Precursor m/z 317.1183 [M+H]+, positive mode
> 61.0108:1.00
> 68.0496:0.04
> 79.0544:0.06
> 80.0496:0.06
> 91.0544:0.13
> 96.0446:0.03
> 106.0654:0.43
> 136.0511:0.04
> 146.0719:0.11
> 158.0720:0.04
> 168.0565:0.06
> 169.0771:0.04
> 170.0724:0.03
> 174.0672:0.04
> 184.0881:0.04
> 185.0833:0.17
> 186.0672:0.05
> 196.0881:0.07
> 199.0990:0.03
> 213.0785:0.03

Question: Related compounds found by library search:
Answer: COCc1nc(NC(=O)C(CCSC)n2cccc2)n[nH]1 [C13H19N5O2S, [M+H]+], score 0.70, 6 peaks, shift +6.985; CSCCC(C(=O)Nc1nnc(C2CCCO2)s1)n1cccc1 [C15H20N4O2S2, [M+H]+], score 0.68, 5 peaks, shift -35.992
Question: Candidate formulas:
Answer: C18H17FO4 (-0.2 ppm), C14H16N6OS (+1.2 ppm), C9H20N2O10 (-2.4 ppm), C11H23ClFN2O3P (-2.7 ppm); 31 CHNOPSFCl formulas within 5 ppm
Question: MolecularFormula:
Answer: C14H16N6OS
Question: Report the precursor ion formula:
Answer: C14H17N6OS+
Question: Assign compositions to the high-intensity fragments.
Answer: 106.0654 C7H8N+, 91.0544 C7H7+, 80.0496 C5H6N+, 79.0544 C6H7+, 68.0496 C4H6N+, 61.0108 C2H5S+
Question: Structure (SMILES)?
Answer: CSCCC(C(=O)Nc1ccn2nnnc2c1)n1cccc1
Question: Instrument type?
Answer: Orbitrap ID-X
Question: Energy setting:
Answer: NCE 60%
